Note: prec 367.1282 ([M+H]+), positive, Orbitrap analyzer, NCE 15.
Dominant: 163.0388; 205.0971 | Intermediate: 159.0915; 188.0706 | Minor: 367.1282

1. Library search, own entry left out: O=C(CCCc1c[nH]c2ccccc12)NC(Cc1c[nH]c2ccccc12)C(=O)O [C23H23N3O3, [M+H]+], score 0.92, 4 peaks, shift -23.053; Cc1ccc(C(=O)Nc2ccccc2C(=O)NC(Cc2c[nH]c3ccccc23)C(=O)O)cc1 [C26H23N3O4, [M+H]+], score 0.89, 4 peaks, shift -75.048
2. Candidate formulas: C16H22F3O4P (+0.4 ppm), C20H18N2O5 (-1.8 ppm), C11H20F2N8S2 (-3.1 ppm), C9H19F4N6O3P (+4.6 ppm); 56 CHNOPSFCl formulas within 5 ppm
3. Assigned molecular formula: C20H18N2O5
4. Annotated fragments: 205.0971 C11H13N2O2+, 188.0706 C11H10NO2+, 163.0388 C9H7O3+, 159.0915 C10H11N2+
5. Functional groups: carboxylic acid; amide; phenol; benzene ring; indole
6. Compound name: N-Caffeoyltryptophan
7. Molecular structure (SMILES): O=C(C=Cc1ccc(O)c(O)c1)NC(Cc1c[nH]c2ccccc12)C(=O)O
